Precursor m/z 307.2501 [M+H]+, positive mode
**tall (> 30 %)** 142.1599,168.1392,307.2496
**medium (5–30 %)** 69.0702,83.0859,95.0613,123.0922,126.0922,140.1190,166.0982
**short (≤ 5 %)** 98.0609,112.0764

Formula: C17H30N4O
Fragments: 168.1392 C10H18NO+, 166.0982 C8H12N3O+, 142.1599 C9H20N+, 140.1190 C7H14N3+, 123.0922 C7H11N2+, 95.0613 C5H7N2+, 83.0859 C6H11+, 69.0702 C5H9+
Groups: urea; pyrrolidine; pyrazole
Smiles: Cc1[nH]ncc1CCCNC(=O)N1CCCC1CC(C)(C)C
Instrument: Bruker timsTOF Pro 2
Collision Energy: stepped 20/40/60 eV
Ccs: 178.8
